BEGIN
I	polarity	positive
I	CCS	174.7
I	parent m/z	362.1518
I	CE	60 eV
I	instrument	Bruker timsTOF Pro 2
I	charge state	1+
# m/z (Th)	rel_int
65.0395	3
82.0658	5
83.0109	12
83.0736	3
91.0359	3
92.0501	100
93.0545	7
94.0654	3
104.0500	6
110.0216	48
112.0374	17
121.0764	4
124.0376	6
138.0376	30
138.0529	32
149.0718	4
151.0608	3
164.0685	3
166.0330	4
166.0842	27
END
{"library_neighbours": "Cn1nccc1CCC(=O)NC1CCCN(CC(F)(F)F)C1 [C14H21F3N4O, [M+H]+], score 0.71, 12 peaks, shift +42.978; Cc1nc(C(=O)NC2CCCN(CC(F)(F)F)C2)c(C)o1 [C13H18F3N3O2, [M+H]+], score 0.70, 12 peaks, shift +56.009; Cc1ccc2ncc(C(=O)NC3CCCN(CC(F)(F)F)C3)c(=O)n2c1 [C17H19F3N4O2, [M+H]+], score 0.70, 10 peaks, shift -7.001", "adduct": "[M+H]+", "neutral_mass": "361.1436", "formula": "C16H22F3N3OS", "precursor_ion": "C16H23F3N3OS+", "fragments": "166.0842 C7H11F3N+; 138.0529 C5H7F3N+; 138.0376 C7H8NS+; 124.0376 C4H5F3N+; 112.0374 C3H5F3N+; 110.0216 C3H3F3N+; 104.0500 C7H6N+; 83.0109 C2H2F3+", "smiles": "CSCc1cccnc1C(=O)N(C)C1CCN(CC(F)(F)F)CC1"}
